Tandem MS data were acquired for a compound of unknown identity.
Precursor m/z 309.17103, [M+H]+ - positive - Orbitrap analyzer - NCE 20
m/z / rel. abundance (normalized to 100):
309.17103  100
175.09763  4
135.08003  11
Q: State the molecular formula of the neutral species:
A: C18H20N4O
Q: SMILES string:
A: c1cnc(NCCc2cccc(OC)c2)c2cc(C3CC3)nn12
